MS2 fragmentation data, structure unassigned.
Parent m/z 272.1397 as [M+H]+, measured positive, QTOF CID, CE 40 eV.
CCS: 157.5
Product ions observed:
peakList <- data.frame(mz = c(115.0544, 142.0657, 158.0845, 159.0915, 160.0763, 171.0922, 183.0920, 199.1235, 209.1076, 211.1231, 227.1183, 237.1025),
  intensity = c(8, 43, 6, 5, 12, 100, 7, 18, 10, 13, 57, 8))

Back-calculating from [M+H]+, 272.1397 - 1.0073 yields a neutral mass of 271.1324 Da.
How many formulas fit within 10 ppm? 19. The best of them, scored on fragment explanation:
C15H17N3O2 +1.3 ppm, 97%
C12H18FN3O3 -2.9 ppm, 34%
C7H21N5O4S +3.7 ppm, 89%
C13H22NO3P -4.8 ppm, 69%
C8H14FN9O +7.0 ppm, 89%
A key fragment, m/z 158.0845, matches C10H10N2+ derived from C15H17N3O2 and has no counterpart in C7H21N5O4S.
The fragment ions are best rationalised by C15H17N3O2 (delta +1.3 ppm, RDBE 9).
Consistent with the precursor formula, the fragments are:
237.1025 C15H13N2O+, loss of H5NO
227.1183 C14H15N2O+, loss of formamide (or NH3 + CO) (CH3NO)
211.1231 C14H15N2+, loss of CH3NO2
209.1076 C14H13N2+, loss of CH5NO2
199.1235 C13H15N2+, loss of C2H3NO2
171.0922 C11H11N2+, loss of C4H7NO2
142.0657 C10H8N+, loss of C5H10N2O2
Bond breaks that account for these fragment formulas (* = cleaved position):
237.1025 *C(=O)C1(*)CCN(c2nc3ccccc3cc2C)C1
227.1183 *C1(O)CCN(c2nc3ccccc3cc2C)C1
211.1231 *C1(*)CCN(c2nc3ccccc3cc2C)C1
209.1076 *C1(*)CCN(c2nc3ccccc3cc2C)C1
Confirmed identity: 3-hydroxy-1-(3-methylquinolin-2-yl)pyrrolidine-3-carboxamide, C15H17N3O2, Cc1cc2ccccc2nc1N1CCC(O)(C(N)=O)C1
